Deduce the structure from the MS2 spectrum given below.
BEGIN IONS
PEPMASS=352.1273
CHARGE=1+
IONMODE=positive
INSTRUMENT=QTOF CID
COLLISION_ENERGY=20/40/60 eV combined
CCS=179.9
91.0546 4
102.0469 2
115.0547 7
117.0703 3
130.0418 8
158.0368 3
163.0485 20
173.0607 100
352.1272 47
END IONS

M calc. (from [M+H]+): 352.1273 - 1.0073 = 351.1200 Da
A 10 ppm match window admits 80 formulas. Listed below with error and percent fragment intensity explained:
C10H16F3N9S -0.4 ppm, 100%
C12H14FN9O3 -1.0 ppm, 100%
C17H16F3N3O2 +1.6 ppm, 100%
C15H13N9O2 +2.3 ppm, 100%
Coverage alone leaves C17H16F3N3O2 and C15H13N9O2 tied. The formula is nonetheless C17H16F3N3O2 (+1.6 ppm, RDBE 10).
Interpretation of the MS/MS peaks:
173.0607 C11H9O2+, loss of C6H8F3N3
163.0485 C6H6F3N2+, loss of C11H11NO2
115.0547 C9H7+, loss of C8H10F3N3O2
91.0546 C7H7+, loss of C10H10F3N3O2; benzyl/tropylium
Cleaved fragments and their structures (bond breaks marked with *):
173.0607 *C(=O)c1coc2ccc(CC)cc12
163.0485 *Cc1nccn1CC(F)(F)F
Formula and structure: C17H16F3N3O2; CCc1ccc2occ(C(=O)NCc3nccn3CC(F)(F)F)c2c1
A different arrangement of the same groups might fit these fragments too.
